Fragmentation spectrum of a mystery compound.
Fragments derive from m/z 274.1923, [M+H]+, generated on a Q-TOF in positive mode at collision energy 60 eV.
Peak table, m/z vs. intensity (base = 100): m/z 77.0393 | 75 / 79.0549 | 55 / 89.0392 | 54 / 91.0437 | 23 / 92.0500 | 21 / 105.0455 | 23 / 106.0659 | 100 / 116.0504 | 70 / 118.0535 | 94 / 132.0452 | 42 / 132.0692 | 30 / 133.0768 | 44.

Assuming [M+H]+, what neutral mass results? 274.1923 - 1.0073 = 273.1850 Da.
7 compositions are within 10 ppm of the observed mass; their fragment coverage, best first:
C16H23N3O +3.3 ppm, 96%
C9H20FN9 +9.0 ppm, 59%
C13H24FN3O2 -0.8 ppm, 12%
Annotation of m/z 132.0452 as C8H6NO+ requires C16H23N3O; C9H20FN9 cannot supply it.
Best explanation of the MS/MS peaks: C16H23N3O (+3.3 ppm, RDBE 7).
Fragment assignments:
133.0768 C8H9N2+, loss of C8H15NO
132.0692 C8H8N2+, loss of C8H16NO
132.0452 C8H6NO+, loss of C8H18N2
118.0535 C7H6N2+, loss of C9H18NO
105.0455 C6H5N2+, loss of C10H19NO
79.0549 C6H7+, loss of C10H17N3O
77.0393 C6H5+, loss of C10H19N3O
Which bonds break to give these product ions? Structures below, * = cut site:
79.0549 *CC1(C*)CCC1
What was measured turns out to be CCC1(CNCc2c[nH]nc2-c2ccc(C)o2)CCC1, i.e. C16H23N3O.
